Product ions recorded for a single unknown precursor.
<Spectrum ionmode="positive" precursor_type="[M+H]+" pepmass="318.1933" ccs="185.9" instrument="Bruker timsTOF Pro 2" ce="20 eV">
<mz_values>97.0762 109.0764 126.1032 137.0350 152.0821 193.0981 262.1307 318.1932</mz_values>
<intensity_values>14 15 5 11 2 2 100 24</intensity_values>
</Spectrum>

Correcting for [M+H]+, the parent compound comes out at 318.1933 - 1.0073 = 317.1860 Da.
Elemental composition C16H23N5O2 (+2.7 ppm, RDBE 8), picked from 15 formulas within 10 ppm.
Explaining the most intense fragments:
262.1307 C12H16N5O2+, loss of butene (C4H8)
137.0350 C6H5N2O2+, loss of C10H19N3
126.1032 C6H12N3+, loss of C10H12N2O2
109.0764 C6H9N2+, loss of C10H15N3O2
97.0762 C5H9N2+, loss of C11H15N3O2
Which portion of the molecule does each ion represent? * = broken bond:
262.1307 *Oc1ccc(NC(=O)NCc2cnn(C)c2C)cn1
137.0350 *Oc1ccc(NC(*)=O)cn1
126.1032 *NCc1cnn(C)c1C
109.0764 *Cc1cnn(C)c1C
The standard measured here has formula C16H23N5O2 and structure C(NC(=O)Nc1ccc(OCC(C)C)nc1)c1cnn(C)c1C.
